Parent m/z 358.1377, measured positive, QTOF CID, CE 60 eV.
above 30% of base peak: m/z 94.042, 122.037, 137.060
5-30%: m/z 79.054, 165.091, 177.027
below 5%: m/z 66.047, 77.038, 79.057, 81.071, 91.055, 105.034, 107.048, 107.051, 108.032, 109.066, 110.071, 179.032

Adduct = [M+H]+
Formula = C16H18F3N3O3
Diagnostic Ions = 91.055 = benzyl/tropylium; 77.038 = phenyl
Smiles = C(=O)(NCc1ccc(OC)c(OCC)c1)c1cnn(CC(F)(F)F)c1
